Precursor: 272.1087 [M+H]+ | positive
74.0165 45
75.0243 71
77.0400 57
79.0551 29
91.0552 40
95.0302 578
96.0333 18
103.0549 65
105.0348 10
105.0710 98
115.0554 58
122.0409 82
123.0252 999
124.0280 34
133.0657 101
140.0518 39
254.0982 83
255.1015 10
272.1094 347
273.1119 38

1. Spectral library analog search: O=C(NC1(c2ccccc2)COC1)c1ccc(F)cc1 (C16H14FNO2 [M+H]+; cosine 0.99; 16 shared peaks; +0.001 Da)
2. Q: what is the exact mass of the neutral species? 271.1009
3. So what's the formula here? C16H14FNO2
4. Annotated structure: O=C(NC1(c2ccccc2)COC1)c1cccc(F)c1
5. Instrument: Bruker timsTOF Pro 2
6. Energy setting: 20/40/60 eV combined
